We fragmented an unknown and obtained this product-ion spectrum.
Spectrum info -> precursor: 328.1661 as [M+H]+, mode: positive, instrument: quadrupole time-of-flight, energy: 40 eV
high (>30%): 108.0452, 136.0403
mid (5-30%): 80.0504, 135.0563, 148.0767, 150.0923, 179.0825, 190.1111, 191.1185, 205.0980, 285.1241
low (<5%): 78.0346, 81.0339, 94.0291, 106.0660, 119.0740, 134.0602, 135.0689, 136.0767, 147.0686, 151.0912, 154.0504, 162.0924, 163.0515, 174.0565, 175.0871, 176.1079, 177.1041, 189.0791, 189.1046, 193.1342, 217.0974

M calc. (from [M+H]+): 328.1661 - 1.0073 = 327.1588 Da
Q: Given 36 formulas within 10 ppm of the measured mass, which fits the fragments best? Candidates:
C18H21N3O3 +1.6 ppm, 99%
C13H22ClN7O +4.2 ppm, 99%
C12H22N7O2P +4.8 ppm, 99%
Tie-break: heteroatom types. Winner C18H21N3O3 (+1.6 ppm, RDBE 10); runner-up C13H22ClN7O needs more element kinds.
Fragment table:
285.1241 C16H17N2O3+, loss of C2H5N
190.1111 C11H14N2O+, loss of C7H8NO2
179.0825 C9H11N2O2+, loss of C9H11NO
150.0923 C9H12NO+, loss of C9H10N2O2
136.0403 C7H6NO2+, loss of C11H16N2O
108.0452 C6H6NO+, loss of C12H16N2O2
80.0504 C5H6N+, loss of C13H16N2O3
Substructures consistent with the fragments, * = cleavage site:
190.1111 *N1CCN(c2cccc(OC)c2)CC1
136.0403 *C(=O)c1ncoc1C1CC1
108.0452 *c1ncoc1C1CC1
The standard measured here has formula C18H21N3O3 and structure COc1cccc(N2CCN(C(=O)c3ncoc3C3CC3)CC2)c1.
